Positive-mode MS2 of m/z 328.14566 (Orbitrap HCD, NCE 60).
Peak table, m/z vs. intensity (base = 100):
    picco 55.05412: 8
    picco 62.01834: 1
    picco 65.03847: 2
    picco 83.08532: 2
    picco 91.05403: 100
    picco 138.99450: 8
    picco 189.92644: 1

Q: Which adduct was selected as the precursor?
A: [M+H]+
Q: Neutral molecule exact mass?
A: 327.1390
Q: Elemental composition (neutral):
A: C20H22ClNO
Q: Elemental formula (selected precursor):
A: C20H23ClNO+
Q: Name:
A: FPS-ZM1
Q: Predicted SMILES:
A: C1CCC(N(Cc2ccccc2)C(=O)c2ccc(Cl)cc2)CC1
